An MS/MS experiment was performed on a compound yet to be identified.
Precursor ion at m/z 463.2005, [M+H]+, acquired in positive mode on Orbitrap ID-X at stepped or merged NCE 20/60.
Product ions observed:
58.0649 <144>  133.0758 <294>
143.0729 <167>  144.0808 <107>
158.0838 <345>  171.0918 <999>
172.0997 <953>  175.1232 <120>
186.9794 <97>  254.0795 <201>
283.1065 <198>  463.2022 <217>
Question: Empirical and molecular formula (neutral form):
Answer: C25H26F4N2O2
Question: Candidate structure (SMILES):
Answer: FC(F)(F)C(O)(CNc1cccc2nc(C)ccc12)CC(C)(C)c1cc(F)cc2c1OCC2
Question: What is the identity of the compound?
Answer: Mapracorat
